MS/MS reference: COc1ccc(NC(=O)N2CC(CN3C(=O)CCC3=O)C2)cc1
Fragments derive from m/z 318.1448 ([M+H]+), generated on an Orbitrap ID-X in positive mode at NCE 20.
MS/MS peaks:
70.0649:3[C4H8N+] 96.0442:3[C5H6NO+] 124.0755:14[C7H10NO+] 152.0704:17[C8H10NO2+] 169.0970:100[C8H13N2O2+] 195.0764:18[C9H11N2O3+] 318.1448:35[C16H20N3O4+]
